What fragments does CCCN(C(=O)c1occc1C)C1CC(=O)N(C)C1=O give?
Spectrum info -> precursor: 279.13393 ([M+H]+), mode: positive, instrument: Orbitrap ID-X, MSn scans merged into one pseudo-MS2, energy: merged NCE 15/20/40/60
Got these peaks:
Mass I
53.03854 32
56.04943 6
81.03332 5
109.02828 100
113.03447 7
125.10729 6
155.08147 5
279.13453 7
